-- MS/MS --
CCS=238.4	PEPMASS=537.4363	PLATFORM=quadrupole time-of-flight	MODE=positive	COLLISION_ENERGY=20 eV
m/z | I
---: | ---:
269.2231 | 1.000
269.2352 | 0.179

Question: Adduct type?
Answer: [2M+H]+
Question: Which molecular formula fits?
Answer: C15H28N2O2
Question: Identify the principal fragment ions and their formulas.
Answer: 269.2231 C15H29N2O2+
